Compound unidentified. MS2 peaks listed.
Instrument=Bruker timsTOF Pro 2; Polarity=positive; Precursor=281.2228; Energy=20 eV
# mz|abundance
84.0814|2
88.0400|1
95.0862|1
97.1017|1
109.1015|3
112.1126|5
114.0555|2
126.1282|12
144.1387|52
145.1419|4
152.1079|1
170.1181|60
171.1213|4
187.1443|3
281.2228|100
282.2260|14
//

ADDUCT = [M+H]+
PRECURSOR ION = C16H29N2O2+
FORMULA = C16H28N2O2
RDBE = 4
SMILES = CCC1(CO)CCN(C(=O)NCC2=CCCCC2)CC1
